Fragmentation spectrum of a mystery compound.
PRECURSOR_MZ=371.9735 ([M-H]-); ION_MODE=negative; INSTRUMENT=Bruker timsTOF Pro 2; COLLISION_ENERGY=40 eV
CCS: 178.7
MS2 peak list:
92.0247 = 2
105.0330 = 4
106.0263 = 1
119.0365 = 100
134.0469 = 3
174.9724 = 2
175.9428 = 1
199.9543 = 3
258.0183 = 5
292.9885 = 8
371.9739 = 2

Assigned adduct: [M-H]-. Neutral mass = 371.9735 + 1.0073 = 372.9808 Da.
formula_candidates=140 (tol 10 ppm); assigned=C12H9Cl2N5O3S; error=+1.2 ppm; rdbe=10
Observed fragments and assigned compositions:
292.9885 C11H6ClN4O2S-, loss of CH2ClNO
134.0469 C5H4N5-, loss of C7H4Cl2O3S
119.0365 C5H3N4-, loss of C7H5Cl2NO3S
105.0330 C7H5O-, loss of C5H3Cl2N5O2S
Proposed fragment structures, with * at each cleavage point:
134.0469 *Nc1nc2ncccn2n1
119.0365 *c1nc2ncccn2n1
Match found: C12H9Cl2N5O3S / COc1ccc(S(=O)(=O)Nc2nc3ncccn3n2)c(Cl)c1Cl
